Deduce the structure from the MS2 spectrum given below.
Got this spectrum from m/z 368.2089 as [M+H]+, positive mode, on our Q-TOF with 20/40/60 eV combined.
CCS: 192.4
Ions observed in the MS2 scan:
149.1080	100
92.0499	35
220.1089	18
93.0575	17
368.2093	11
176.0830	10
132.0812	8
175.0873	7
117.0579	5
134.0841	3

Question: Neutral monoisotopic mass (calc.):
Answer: 367.2008
Question: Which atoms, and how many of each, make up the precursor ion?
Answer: C20H26N5O2+
Question: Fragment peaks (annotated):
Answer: 220.1089 C11H14N3O2+, 176.0830 C9H10N3O+, 149.1080 C9H13N2+, 93.0575 C6H7N+, 92.0499 C6H6N+
Question: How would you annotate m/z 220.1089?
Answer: C11H14N3O2+
Question: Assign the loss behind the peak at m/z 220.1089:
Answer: C9H12N2
Question: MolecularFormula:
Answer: C20H25N5O2
Question: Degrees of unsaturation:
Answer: 11
Question: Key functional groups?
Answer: aniline nitrogen; urea; pyridine; morpholine
Question: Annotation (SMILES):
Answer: O=C(NCc1ccnc(N2CCOCC2)c1)N(Cc1ccccn1)C1CC1
